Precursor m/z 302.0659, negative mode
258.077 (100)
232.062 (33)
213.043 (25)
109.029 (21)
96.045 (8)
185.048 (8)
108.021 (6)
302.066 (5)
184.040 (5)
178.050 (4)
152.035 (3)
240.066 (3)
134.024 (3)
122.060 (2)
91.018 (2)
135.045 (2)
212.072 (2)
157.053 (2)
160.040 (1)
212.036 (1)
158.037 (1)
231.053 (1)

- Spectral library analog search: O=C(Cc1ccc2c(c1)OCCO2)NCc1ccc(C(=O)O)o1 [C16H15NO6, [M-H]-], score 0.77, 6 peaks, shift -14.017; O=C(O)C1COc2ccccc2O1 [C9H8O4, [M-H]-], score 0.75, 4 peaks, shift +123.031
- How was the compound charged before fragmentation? [M-H]-
- Monoisotopic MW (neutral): 303.0743
- Which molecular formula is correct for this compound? C15H13NO6
- Neutral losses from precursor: CO2 (carbon dioxide) to 258.077
- Functional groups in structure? carboxylic acid, amide, benzene ring, furan
- SMILES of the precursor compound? O=C(O)c1ccc(CNC(=O)c2cccc3c2OCCO3)o1
- Which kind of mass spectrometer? Bruker timsTOF Pro 2
- Energy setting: stepped 20/40/60 eV
- Collision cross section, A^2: 190.5
